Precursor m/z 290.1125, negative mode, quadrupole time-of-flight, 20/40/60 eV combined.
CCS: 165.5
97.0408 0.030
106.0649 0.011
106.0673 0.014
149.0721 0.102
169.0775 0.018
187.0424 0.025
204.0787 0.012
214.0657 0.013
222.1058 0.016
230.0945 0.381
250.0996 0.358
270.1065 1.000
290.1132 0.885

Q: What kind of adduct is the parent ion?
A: [M-H]-
Q: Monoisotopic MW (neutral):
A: 291.1195
Q: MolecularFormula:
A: C12H16F3N3O2
Q: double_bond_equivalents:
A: 5
Q: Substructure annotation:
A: amide, piperidine, imidazole, trifluoromethyl
Q: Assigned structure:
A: Cn1cc(C(=O)N2CCCC(CC(F)(F)F)C2)[nH]c1=O
